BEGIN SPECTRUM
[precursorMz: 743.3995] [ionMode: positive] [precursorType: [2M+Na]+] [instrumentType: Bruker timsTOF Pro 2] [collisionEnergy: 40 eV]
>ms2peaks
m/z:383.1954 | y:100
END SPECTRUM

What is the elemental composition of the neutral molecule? C20H28N2O4
